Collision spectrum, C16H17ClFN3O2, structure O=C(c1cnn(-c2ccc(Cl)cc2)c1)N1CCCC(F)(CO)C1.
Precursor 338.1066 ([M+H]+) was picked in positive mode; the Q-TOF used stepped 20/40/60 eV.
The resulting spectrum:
over 30% at m/z 205.017.
5 to 30% at m/z 142.053; 150.011; 318.101; 338.107.
up to 5% at m/z 111.000; 138.011; 177.022; 178.008; 179.002.
